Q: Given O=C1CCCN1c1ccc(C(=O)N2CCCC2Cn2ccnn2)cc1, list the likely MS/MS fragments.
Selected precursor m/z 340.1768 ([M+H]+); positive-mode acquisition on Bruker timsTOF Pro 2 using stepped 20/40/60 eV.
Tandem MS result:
{"Mz": [104.0502,117.0578,120.0450,132.0452,160.0763,188.0714,271.1455], "intensity": [20,25,30,32,146,719,999], "label": ["C7H6N+","C8H7N+","C7H6NO+","C8H6NO+","C10H10NO+","C11H10NO2+","C16H19N2O2+"]}
